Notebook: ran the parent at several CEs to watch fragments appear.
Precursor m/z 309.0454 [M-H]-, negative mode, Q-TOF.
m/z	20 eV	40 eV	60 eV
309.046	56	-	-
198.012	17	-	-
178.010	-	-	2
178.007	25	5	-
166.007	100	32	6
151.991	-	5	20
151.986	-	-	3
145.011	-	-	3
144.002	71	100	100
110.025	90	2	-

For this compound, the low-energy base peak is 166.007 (C8H5ClNO-) and the high-energy base peak is 144.002 (C6H4ClFN-).
fragments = 198.012 C9H6ClFNO-; 178.007 C9H5ClNO-; 166.007 C8H5ClNO-; 151.991 C7H3ClNO-; 144.002 C6H4ClFN-; 110.025 C5H4NO2-
formula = C14H12ClFN2O3
smiles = O=C(CCNC(=O)c1ccco1)Nc1cccc(Cl)c1F
